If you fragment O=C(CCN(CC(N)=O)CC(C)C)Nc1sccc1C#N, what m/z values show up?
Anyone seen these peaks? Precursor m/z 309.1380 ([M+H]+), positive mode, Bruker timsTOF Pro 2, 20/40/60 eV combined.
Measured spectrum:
(86.097, 270) (C5H12N+)
(87.056, 70) (C3H7N2O+)
(143.119, 999) (C7H15N2O+)
(152.053, 45)
(153.056, 54)
(154.050, 31)
(264.117, 261) (C13H18N3OS+)
(309.139, 123) (C14H21N4O2S+)
Collision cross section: 170.1
